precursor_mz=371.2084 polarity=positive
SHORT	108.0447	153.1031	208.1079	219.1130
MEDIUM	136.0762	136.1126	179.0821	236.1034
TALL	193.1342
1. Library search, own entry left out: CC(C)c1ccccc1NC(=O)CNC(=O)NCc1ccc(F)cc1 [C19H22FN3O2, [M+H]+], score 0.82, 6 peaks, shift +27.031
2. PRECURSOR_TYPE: [M+H]+
3. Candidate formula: C20H26N4O3
4. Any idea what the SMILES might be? CCOc1ncccc1CNC(=O)NCC(=O)Nc1c(C)cc(C)cc1C
5. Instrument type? Bruker timsTOF Pro 2
6. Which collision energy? 20 eV
7. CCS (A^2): 186.5
